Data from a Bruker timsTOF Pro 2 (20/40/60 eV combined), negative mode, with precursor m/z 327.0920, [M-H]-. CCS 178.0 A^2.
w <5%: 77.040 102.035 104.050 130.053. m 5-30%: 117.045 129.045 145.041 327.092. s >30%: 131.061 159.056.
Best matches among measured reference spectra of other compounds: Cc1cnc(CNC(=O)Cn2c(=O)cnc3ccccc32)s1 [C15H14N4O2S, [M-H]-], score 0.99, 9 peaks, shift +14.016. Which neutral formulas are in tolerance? C16H16N4O2S (-0.4 ppm), C11H19F2N2O5P (-2.1 ppm), C11H16F4N4OS (+3.6 ppm); 67 CHNOPSFCl formulas within 10 ppm. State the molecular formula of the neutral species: C16H16N4O2S. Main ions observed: 159.056 C9H7N2O-, 145.041 C8H5N2O-, 131.061 C8H7N2-. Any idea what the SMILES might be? Cc1nc(CNC(=O)Cn2c(=O)cnc3ccccc32)sc1C.
